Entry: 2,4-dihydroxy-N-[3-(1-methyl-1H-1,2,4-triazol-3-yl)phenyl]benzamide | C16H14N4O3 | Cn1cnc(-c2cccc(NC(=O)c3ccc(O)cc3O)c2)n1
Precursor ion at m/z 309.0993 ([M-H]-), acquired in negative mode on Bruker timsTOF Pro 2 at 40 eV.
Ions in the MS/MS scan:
strong: 91.019, 135.009, 158.060, 173.084
medium: 107.014, 109.029, 117.046, 309.099
